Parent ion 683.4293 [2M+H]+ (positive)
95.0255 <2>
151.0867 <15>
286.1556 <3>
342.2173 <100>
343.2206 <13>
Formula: C20H27N3O2
Fragments: 342.2173 C20H28N3O2+; 151.0867 C8H11N2O+
Smiles: CC(C)(C)n1cc(C(=O)N2CCC(COc3ccccc3)CC2)cn1
Name: 1-(1-tert-butyl-1H-pyrazole-4-carbonyl)-4-(phenoxymethyl)piperidine
Instrument: Bruker timsTOF Pro 2
Collision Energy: 40 eV
Ccs: 276.3
